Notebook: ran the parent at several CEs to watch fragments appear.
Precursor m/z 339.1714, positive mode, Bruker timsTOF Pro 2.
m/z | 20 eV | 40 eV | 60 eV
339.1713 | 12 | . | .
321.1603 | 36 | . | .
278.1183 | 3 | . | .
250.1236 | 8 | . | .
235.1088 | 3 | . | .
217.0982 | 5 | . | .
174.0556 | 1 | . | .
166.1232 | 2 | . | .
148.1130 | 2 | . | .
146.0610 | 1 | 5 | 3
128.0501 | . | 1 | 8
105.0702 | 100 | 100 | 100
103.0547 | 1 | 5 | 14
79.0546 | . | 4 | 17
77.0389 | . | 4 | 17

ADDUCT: [M+H]+
FRAGMENTS: 321.1603 C20H21N2O2+, 105.0702 C8H9+, 103.0547 C8H7+, 79.0546 C6H7+, 77.0389 C6H5+
FORMULA: C20H22N2O3
SMILES: Cc1ccc(CN(CCO)C(=O)CC2C(=O)Nc3ccccc32)cc1
